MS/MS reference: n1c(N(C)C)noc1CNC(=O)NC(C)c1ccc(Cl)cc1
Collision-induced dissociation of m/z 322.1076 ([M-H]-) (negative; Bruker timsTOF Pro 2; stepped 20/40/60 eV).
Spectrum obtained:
MAJOR (>30%): m/z 209.0491, 180.0221, 322.1073
MODERATE (5-30%): m/z 111.0010, 164.9992, 71.0249, 97.0047, 141.0780
MINOR (<5%): m/z 197.0477
Collision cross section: 179.9
